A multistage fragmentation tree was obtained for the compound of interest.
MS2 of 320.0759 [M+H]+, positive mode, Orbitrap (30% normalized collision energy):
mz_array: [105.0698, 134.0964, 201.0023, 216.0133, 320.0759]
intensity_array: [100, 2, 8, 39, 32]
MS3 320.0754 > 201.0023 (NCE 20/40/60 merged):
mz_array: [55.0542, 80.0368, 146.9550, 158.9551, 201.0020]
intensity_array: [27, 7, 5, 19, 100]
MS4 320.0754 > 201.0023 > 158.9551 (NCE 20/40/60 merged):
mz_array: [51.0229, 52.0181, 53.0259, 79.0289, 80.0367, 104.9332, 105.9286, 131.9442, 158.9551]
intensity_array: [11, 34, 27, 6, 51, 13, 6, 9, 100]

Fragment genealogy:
C15H19BrN3+ -(C8H9N)-> C7H10BrN2+ -(C3H6)-> C4H4BrN2+
Formula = C15H18BrN3
Smiles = CC(c1ccccc1)N1CC(Cn2cc(Br)cn2)C1
